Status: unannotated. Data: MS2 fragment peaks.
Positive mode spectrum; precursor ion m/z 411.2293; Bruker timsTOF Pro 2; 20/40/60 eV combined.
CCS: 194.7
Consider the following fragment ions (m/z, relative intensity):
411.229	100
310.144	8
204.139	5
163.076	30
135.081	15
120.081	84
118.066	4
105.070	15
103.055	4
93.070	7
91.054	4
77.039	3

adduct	[M+H]+
formula	C24H30N2O4
name	N-({2-[(4-hydroxypiperidin-1-yl)methyl]phenyl}methyl)-6-methoxy-3,4-dihydro-2H-1-benzopyran-3-carboxamide
smiles	COc1ccc2c(c1)CC(C(=O)NCc1ccccc1CN1CCC(O)CC1)CO2
